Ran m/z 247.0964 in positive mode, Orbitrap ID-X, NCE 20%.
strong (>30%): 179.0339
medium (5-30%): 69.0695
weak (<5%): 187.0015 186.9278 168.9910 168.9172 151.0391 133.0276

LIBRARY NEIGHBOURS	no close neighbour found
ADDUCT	[M+H]+
FORMULA	C14H14O4
NEUTRAL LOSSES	C5H8 (isoprene (C5H8)) to 179.0339
CLASS	Coumarins and derivatives
NP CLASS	Shikimates and Phenylpropanoids / Coumarins / Simple coumarins
GROUPS	phenol, benzene ring, prenyl
SMILES	CC(C)=CCOc1cc2oc(=O)ccc2cc1O
NAME	Prenyletin
